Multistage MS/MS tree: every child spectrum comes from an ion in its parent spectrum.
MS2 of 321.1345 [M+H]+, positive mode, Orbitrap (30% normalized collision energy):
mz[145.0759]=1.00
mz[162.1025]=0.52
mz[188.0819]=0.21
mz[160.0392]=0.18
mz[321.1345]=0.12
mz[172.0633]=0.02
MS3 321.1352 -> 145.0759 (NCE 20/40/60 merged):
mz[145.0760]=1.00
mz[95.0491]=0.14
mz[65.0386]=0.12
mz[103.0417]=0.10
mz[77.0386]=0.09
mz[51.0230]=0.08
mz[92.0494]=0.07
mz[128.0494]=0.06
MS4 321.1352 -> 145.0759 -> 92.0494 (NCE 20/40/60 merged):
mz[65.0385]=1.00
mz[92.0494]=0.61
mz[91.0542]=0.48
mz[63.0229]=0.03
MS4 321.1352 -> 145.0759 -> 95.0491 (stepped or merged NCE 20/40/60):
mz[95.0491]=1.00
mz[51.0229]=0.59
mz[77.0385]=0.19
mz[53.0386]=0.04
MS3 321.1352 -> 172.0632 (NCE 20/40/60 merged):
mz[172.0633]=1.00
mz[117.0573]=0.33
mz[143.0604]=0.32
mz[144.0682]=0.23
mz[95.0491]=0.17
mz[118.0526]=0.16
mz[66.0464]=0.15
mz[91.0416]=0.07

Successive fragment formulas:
C18H17N4O2+ -(C9H8N2O2)-> C9H9N2+ -(C3H3N)-> C6H6N+
C18H17N4O2+ -(C8H9N2O)-> C10H8N2O+
FORMULA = C18H16N4O2
SMILES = Cn1c(CNC(=O)Cc2noc3ccccc23)nc2ccccc21
